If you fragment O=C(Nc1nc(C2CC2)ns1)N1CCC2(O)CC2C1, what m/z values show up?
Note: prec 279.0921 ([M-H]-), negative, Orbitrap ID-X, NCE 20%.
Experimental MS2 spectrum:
tall (> 30 %): 140.028 [C5H6N3S-]	279.092 [C12H15N4O2S-]. medium (5–30 %): 151.008 [C5H3N4S-]	180.077.
